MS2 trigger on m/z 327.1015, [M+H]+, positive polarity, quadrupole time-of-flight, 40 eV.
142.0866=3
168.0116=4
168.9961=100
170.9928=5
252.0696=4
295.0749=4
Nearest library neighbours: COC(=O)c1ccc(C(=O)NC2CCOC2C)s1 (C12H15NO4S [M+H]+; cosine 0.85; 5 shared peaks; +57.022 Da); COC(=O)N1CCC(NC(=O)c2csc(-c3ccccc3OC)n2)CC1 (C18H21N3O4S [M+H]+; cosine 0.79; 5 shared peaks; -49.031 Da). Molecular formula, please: C14H18N2O5S. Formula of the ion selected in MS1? C14H19N2O5S+. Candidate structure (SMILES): COC(=O)c1ccc(C(=O)NC2CCCN(C(=O)OC)C2)s1.
